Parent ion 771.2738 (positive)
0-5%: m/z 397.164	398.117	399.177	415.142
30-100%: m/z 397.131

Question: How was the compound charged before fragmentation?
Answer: [2M+Na]+
Question: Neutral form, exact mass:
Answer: 374.1413
Question: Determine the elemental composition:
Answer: C18H22N4O3S
Question: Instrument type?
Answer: Bruker timsTOF Pro 2
Question: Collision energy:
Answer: 20 eV
Question: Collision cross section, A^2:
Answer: 277.8
